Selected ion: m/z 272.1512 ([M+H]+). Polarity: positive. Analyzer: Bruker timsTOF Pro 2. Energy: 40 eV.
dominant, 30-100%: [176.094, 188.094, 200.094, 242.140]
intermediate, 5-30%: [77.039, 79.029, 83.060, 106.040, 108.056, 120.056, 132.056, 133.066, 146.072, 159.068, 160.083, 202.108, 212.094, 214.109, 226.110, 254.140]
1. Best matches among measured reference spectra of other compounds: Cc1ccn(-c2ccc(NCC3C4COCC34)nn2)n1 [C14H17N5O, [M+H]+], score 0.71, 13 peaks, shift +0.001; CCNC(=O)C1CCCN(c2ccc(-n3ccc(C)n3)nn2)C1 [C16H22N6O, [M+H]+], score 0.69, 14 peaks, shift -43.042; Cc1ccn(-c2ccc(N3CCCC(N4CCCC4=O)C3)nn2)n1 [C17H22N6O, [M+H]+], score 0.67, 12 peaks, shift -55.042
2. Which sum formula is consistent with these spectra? C14H17N5O
3. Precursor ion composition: C14H18N5O+
4. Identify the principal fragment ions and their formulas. 254.140 C14H16N5+; 242.140 C13H16N5+; 214.109 C11H12N5+; 212.094 C11H10N5+; 200.094 C10H10N5+; 188.094 C9H10N5+; 176.094 C8H10N5+; 79.029 C4H3N2+
5. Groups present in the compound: alcohol, piperidine, pyrrolidine, pyrazole
6. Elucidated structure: Cc1ccn(-c2ccc(N3CC4CC4(CO)C3)nn2)n1
7. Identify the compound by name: {3-[6-(3-methyl-1H-pyrazol-1-yl)pyridazin-3-yl]-3-azabicyclo[3.1.0]hexan-1-yl}methanol
